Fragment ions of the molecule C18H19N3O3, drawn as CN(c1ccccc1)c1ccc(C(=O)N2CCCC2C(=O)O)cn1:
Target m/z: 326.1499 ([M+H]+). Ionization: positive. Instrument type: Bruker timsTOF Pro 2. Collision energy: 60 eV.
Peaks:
strong (>30%): 197.0713 [C12H9N2O+] 169.0764 [C11H9N2+]
medium (5-30%): 213.1013 [C13H13N2O+] 213.0664 [C12H9N2O2+] 212.0833 [C12H10N3O+] 183.0921 [C12H11N2+] 168.0711 167.0686 142.0654 120.0811 115.0547 107.0727 [C7H9N+] 106.0655 [C7H8N+] 93.0576 [C6H7N+] 78.0345 [C5H4N+] 77.0392 [C6H5+]
CCS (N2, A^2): 182.3
